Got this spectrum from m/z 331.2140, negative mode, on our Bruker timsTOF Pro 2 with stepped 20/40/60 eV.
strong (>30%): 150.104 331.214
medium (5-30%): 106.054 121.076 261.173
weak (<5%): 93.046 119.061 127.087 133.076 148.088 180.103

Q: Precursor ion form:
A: [M-H]-
Q: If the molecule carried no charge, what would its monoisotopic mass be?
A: 332.2212
Q: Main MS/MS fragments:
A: 261.173 C14H21N4O-; 150.104 C8H12N3-; 148.088 C8H10N3-; 121.076 C7H9N2-; 106.054 C6H6N2-
Q: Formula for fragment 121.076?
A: C7H9N2-
Q: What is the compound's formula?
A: C18H28N4O2
Q: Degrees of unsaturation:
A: 7
Q: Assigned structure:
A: CCCC(=O)N1CCCCC1C(=O)N1CCC(c2c[nH]cn2)CC1
